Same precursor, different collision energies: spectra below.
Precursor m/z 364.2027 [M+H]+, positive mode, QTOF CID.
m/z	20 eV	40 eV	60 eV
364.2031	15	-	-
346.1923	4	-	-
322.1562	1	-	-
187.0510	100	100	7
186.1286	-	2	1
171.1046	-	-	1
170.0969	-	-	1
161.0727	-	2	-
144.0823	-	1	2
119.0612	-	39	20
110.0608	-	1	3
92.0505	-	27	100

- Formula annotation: C22H25N3O2
- Molecular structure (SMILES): Cc1ccc2ncc(C(=O)Nc3c(C(C)C)cccc3C(C)C)c(=O)n2c1
- Record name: N-[2,6-bis(propan-2-yl)phenyl]-7-methyl-4-oxo-4H-pyrido[1,2-a]pyrimidine-3-carboxamide
